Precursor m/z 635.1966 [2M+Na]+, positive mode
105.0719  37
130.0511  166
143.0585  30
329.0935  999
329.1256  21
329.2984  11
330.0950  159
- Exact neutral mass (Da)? 306.1038
- What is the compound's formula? C15H18N2O3S
- Identify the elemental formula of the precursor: C30H36N4NaO6S2+
- Connectivity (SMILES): CCc1ccc(OC)c(S(=O)(=O)Nc2cccc(C)n2)c1
- Which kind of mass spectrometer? Bruker timsTOF Pro 2
- CE: 60 eV
- Collision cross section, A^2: 246.7
